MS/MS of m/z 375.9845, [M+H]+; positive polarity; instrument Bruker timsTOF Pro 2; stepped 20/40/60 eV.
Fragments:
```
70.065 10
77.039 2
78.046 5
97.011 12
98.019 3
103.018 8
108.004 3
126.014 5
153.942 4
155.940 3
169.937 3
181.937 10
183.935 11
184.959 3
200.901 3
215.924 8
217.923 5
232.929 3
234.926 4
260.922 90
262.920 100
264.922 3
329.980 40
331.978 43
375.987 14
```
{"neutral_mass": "374.9776", "precursor_ion": "C13H15BrNO5S+", "formula": "C13H14BrNO5S", "groups": "carboxylic acid, amide, sulfone, benzene ring, pyrrolidine, aryl bromide", "smiles": "CS(=O)(=O)c1cc(C(=O)N2CCCC2C(=O)O)ccc1Br"}
